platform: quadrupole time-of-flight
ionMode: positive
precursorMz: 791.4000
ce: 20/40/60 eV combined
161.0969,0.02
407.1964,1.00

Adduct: [2M+Na]+
Neutral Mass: 384.2049
Formula: C22H28N2O4
Smiles: COc1ccc(C(NC(=O)CCN2C(=O)C3CCCCC3C2=O)C2CC2)cc1
